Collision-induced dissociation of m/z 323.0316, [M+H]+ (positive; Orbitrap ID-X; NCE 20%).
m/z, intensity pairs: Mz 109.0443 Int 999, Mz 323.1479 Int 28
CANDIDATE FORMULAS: C14H11FN2O2S2 (-0.9 ppm), C14H8F6S (-2.4 ppm), C12H3ClN10 (+3.9 ppm); 52 CHNOPSFCl formulas within 5 ppm
FORMULA: C14H11FN2O2S2
FRAGMENTS: 109.0443 C7H6F+
RDBE: 10
SMILES: c1cccc2c1S(=O)(=O)N=C(SCc1ccc(F)cc1)N2
